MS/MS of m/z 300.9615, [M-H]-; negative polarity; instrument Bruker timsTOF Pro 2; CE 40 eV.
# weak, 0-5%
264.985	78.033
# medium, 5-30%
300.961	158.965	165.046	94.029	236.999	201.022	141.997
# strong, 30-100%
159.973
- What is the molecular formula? C11H8Cl2N2O2S
- 2D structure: O=S(=O)(Nc1cccc(Cl)c1Cl)c1cccnc1
